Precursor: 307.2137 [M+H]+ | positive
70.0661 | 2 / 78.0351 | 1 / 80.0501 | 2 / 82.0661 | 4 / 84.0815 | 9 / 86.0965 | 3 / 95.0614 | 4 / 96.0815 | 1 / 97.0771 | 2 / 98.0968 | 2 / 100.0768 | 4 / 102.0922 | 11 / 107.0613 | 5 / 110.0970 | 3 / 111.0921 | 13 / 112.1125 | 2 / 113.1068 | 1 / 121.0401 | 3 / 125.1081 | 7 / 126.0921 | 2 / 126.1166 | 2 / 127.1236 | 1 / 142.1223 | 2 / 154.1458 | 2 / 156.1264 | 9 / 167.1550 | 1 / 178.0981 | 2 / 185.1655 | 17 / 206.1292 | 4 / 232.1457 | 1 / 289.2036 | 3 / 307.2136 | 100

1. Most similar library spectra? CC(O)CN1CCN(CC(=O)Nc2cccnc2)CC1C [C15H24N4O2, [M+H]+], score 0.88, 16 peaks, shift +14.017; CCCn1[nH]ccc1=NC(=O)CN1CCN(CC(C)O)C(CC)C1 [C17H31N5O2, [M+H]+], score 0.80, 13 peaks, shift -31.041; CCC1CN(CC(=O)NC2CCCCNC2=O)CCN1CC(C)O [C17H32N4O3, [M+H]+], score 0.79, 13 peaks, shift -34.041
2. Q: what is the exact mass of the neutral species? 306.2056
3. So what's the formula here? C16H26N4O2
4. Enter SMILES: CCC1CN(CC(=O)Nc2cccnc2)CCN1CC(C)O
5. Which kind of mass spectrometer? Bruker timsTOF Pro 2
6. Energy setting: stepped 20/40/60 eV
7. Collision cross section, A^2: 178.3
